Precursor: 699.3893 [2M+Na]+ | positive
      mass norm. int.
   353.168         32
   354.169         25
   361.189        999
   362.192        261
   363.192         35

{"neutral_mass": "338.1994", "formula": "C21H26N2O2", "fragments": "361.189 C21H26N2NaO2+", "instrument": "Bruker timsTOF Pro 2", "collision_energy": "40 eV", "ccs": "266.7"}
